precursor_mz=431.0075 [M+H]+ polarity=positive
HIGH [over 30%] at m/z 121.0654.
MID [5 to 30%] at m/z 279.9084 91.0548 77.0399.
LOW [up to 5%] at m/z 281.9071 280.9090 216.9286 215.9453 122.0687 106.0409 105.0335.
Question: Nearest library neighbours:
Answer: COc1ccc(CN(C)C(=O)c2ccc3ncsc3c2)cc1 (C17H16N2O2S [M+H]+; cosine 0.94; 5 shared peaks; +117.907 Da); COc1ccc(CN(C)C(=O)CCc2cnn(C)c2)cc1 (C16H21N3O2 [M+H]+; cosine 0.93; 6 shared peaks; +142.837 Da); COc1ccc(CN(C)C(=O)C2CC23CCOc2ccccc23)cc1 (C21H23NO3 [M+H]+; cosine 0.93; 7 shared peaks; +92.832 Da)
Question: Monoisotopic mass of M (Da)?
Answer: 429.9998
Question: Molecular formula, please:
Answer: C16H16BrFN2O4S
Question: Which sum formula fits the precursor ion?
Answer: C16H17BrFN2O4S+
Question: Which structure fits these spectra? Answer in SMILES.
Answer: COc1cccc(CN(C)C(=O)c2cc(F)cc(S(N)(=O)=O)c2Br)c1
Question: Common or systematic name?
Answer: 2-bromo-5-fluoro-N-[(3-methoxyphenyl)methyl]-N-methyl-3-sulfamoylbenzamide
Question: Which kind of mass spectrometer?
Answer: Bruker timsTOF Pro 2
Question: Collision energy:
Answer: 40 eV
Question: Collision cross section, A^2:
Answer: 187.0
